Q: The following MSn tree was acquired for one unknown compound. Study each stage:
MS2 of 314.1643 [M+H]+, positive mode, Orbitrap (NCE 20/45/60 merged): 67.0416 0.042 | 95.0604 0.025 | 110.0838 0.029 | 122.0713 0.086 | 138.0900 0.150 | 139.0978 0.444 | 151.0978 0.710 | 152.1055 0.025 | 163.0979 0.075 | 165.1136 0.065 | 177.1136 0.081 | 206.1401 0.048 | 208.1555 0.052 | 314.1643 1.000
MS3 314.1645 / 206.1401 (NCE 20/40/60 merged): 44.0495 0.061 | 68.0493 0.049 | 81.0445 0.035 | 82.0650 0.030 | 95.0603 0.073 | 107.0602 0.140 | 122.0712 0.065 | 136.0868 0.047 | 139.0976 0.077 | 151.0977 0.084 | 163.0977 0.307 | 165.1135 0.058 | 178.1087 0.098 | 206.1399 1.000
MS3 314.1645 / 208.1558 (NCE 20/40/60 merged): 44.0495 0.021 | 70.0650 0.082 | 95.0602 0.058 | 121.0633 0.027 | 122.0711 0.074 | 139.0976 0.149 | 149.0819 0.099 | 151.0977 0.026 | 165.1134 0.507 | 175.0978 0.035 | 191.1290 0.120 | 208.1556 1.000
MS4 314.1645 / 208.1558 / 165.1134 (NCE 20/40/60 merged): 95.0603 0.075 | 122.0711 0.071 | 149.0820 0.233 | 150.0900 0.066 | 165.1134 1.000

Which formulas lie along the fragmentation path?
C13H24N5O2S+, minus C3H8O2S gives C10H16N5+
C13H24N5O2S+, minus C3H6O2S gives C10H18N5+, minus C2H5N gives C8H13N4+
- What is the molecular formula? C13H23N5O2S
- Please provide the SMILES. CCCS(=O)(=O)N1CCN(c2cc(N(C)C)cnn2)CC1
